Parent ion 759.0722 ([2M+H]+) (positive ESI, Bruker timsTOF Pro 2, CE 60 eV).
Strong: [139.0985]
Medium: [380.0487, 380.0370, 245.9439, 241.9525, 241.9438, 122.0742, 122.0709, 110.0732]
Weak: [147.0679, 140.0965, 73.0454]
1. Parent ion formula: C30H29Cl2N10O2S4+
2. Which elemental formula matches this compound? C15H14ClN5OS2
3. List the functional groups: amide, thiophene, thiazole, aryl chloride
4. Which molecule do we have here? 2-[2-(5-chlorothiophen-2-yl)-1,3-thiazol-4-yl]-N-[(4-cyclopropyl-4H-1,2,4-triazol-3-yl)methyl]acetamide
5. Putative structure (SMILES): O=C(Cc1csc(-c2ccc(Cl)s2)n1)NCc1nncn1C1CC1
